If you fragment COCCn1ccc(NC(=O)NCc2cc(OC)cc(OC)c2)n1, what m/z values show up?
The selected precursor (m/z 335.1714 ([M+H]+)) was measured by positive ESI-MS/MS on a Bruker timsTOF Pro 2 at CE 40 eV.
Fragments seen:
TALL (over 30%):
151.076
MEDIUM (5 to 30%):
121.066, 91.055
SHORT (up to 5%):
77.040, 136.052, 108.058
